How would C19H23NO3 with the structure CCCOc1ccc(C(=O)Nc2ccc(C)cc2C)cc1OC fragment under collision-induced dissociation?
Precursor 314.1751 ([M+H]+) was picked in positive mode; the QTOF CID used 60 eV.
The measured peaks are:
30-100%: 77.039 [C6H5+] 108.021 123.045 [C7H7O2+] 151.040 [C8H7O3+] | 5-30%: 65.039 67.055 79.055 [C6H7+] 80.026 93.034 [C6H5O+] 95.050 [C6H7O+] 103.055 [C8H7+] 105.070 [C8H9+] 110.037 120.081 [C8H10N+] 136.017 | 0-5%: 91.055 [C7H7+] 93.071 [C7H9+] 107.074 [C7H9N+]
